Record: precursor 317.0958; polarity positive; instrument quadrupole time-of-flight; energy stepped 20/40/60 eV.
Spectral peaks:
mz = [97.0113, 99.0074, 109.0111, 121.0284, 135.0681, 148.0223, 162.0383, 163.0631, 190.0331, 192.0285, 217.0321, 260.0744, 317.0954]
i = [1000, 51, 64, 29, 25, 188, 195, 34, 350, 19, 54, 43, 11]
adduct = [M+H]+
formula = C16H16N2O3S
groups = amide; lactam; benzene ring; piperazine; thiophene
smiles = O=C1CN(C(=O)c2cccc(OCc3cccs3)c2)CCN1
name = 4-{3-[(thiophen-2-yl)methoxy]benzoyl}piperazin-2-one
